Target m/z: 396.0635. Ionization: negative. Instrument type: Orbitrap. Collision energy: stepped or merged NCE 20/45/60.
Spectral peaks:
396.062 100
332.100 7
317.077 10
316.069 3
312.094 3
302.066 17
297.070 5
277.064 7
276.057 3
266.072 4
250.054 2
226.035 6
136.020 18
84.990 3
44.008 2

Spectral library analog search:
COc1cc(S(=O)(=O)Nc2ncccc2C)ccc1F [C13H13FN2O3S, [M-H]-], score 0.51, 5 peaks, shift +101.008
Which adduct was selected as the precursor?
[M-H]-
Which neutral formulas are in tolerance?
C17H14F3N3O3S (-0.1 ppm), C11H22ClF2N3O4S2 (-0.1 ppm), C20H13F2N3O2S (+2.8 ppm), C12H17F2N5O4S2 (+4.5 ppm), C11H25ClNO8PS (-4.8 ppm); 103 CHNOPSFCl formulas within 5 ppm
Neutral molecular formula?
C17H14F3N3O3S
So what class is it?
Azoles / Pyrazoles
Proposed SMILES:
c1(C(F)F)cc(-c2ccc(OC)c(F)c2)n(-c2ccc(S(N)(=O)=O)cc2)n1
Name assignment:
Deracoxib
